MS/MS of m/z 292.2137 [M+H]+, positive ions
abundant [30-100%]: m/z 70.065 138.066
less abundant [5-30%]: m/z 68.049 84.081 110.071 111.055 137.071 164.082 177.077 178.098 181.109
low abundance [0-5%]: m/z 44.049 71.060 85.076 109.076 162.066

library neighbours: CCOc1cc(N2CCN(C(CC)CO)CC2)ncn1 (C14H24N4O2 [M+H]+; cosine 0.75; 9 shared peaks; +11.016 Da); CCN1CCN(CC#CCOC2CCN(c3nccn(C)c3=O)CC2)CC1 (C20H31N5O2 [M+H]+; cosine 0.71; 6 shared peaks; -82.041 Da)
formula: C15H25N5O
precursor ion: C15H26N5O+
smiles: CC(C)Oc1cc(N2CCN(C3CCNC3)CC2)ncn1
instrument: Orbitrap ID-X
collision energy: 60% (normalized)
